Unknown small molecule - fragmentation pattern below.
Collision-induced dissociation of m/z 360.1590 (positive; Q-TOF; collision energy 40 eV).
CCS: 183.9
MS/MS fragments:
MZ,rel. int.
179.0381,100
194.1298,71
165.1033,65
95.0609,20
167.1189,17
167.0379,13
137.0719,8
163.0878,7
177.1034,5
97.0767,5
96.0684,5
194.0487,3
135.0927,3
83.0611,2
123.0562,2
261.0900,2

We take [M+H]+, so the intact neutral weighs 360.1590 - 1.0073 = 359.1517 Da.
A 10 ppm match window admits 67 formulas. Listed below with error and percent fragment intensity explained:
C15H25N3O5S +0.6 ppm, 100%
C18H22ClN5O +1.2 ppm, 100%
C17H22N5O2P +1.7 ppm, 100%
C16H21N7OS -3.1 ppm, 100%
C16H18FN7O2 +3.1 ppm, 100%
C18H22ClN5O or C15H25N3O5S? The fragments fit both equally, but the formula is C18H22ClN5O (+1.2 ppm, RDBE 10).
Product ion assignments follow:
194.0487 C9H9ClN3+, loss of C9H14N2O
179.0381 C9H8ClN2+, loss of C9H15N3O
167.1189 C9H15N2O+, loss of C9H8ClN3
167.0379 C8H8ClN2+, loss of C10H15N3O
97.0767 C5H9N2+, loss of C13H14ClN3O
96.0684 C5H8N2+, loss of C13H15ClN3O
95.0609 C5H7N2+, loss of C13H16ClN3O
With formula C18H22ClN5O, the structure that explains the spectrum is Cn1ccnc1C1OCCCC1NCc1nc2ccc(Cl)cc2n1C.
